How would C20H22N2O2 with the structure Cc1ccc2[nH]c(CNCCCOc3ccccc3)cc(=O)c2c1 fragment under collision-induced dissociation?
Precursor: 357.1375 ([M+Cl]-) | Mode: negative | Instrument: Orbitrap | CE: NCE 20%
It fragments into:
321.1592 (1.00)
227.1181 (0.06) "C14H15N2O-"
93.0340 (0.06) "C6H5O-"
